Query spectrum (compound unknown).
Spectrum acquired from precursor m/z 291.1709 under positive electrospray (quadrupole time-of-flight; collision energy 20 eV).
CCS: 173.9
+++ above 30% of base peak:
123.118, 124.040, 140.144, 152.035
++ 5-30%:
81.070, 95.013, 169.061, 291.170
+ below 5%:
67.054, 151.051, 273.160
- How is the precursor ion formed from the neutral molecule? [M+H]+
- Annotated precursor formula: C16H23N2O3+
- Major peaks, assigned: 152.035 C7H6NO3+; 140.144 C9H18N+; 123.118 C9H15+
- Determine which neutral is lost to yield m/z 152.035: C9H17N
- Which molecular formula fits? C16H22N2O3
- Detected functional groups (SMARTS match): amide; furan
- Canonical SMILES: CC(NC(=O)CNC(=O)c1ccoc1)C1CC2CCC1C2
